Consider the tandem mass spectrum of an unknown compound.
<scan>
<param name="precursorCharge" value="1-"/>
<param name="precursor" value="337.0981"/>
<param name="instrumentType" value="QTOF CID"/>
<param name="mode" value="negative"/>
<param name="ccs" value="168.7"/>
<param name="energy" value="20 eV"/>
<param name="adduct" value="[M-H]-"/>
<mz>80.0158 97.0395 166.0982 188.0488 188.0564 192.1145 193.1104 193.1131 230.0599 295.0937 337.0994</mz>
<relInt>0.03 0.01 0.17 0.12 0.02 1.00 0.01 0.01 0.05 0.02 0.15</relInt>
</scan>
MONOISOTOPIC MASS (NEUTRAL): 338.1049. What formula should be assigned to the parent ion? C14H17N4O4S-. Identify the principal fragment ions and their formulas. 230.0599 C8H12N3O3S-; 192.1145 C10H14N3O-; 188.0488 C6H10N3O2S-; 166.0982 C8H12N3O-. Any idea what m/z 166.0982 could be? C8H12N3O-. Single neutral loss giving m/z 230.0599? C6H5NO. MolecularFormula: C14H18N4O4S. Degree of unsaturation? 8. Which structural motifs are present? phenol, tertiary amine, sulfonamide, pyridine, piperazine. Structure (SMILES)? O=S(=O)(Cc1ccon1)N1CCN(Cc2ncccc2O)CC1.
